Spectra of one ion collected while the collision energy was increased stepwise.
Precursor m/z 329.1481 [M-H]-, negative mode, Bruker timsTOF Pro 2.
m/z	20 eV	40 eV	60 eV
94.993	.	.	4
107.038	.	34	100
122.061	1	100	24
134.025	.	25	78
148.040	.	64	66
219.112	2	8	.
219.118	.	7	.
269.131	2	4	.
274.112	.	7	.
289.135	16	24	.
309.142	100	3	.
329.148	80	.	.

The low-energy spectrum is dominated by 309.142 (C16H19F2N2O2-), the high-energy spectrum by 107.038 (C6H5NO-).
Formula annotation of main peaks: 309.142 C16H19F2N2O2-; 289.135 C16H18FN2O2-; 148.040 C8H6NO2-; 134.025 C7H4NO2-; 122.061 C7H8NO-; 107.038 C6H5NO-. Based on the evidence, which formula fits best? C16H21F3N2O2. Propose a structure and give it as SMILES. FC(F)(F)C1CCN(CC(=O)Nc2cccc(OC)c2)C1(C)C.
